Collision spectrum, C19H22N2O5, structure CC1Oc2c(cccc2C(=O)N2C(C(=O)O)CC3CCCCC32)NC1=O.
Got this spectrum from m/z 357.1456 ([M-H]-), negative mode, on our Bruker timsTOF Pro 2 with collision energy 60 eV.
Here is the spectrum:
118.0298:9 C7H4NO-
119.0519:3 C8H7O-
144.0456:11 C9H6NO-
147.0325:6 C8H5NO2-
159.0571:38 C9H7N2O-
160.0409:100 C9H6NO2-
162.0572:20 C9H8NO2-
162.0671:3
168.1028:6 C9H14NO2-
239.1215:8 C15H15N2O-
269.1293:8 C16H17N2O2-
295.1433:4
